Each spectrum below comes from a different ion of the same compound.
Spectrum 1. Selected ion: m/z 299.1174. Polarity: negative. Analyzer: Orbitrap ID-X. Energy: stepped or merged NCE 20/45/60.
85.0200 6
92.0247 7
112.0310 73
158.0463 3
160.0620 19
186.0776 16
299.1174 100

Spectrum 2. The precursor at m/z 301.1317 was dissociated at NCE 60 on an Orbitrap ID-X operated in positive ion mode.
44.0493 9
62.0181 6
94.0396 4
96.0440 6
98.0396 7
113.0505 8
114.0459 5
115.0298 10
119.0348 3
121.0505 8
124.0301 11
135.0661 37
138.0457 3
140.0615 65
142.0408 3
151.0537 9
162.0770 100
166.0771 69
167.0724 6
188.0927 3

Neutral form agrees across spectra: 300.1247 from 299.1174 as [M-H]-; 300.1244 from 301.1317 as [M+H]+.
Which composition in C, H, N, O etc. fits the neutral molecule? C13H13FN8
Annotate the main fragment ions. from the [M+H]+ precursor, 166.0771 C8H9FN3+; 162.0770 C7H8N5+; 140.0615 C6H7FN3+; 135.0661 C6H7N4+; 124.0301 C5H3FN3+
Structure, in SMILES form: Fc1cnc(N2CCN(c3ncnc4nc[nH]c34)CC2)nc1
